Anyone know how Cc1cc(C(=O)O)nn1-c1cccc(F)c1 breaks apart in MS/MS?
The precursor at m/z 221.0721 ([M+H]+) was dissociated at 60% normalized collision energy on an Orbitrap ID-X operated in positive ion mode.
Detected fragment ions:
160.0431,100
107.0291,16
134.0400,15
148.0557,15
221.0722,13
133.0322,9
128.0494,8
113.0396,7
173.0511,6
123.0352,5
121.0448,4
174.0589,4
203.0615,4
135.0478,4
146.0400,3
155.0603,3
